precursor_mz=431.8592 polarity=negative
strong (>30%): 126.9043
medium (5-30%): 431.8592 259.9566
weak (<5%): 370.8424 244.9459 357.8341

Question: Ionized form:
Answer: [M-H]-
Question: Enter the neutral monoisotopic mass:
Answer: 432.8672
Question: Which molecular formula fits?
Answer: C9H9I2NO3
Question: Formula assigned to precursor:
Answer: C9H8I2NO3-
Question: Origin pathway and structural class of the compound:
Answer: Amino acids and Peptides; Small peptides; Aminoacids
Question: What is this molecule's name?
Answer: 3,5-Diiodo-L-tyrosine
Question: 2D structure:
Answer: NC(Cc1cc(I)c(O)c(I)c1)C(=O)O
Question: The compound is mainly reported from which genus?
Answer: Homo
Question: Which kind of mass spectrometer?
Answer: Orbitrap ID-X
Question: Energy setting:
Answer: merged NCE 20/30/60
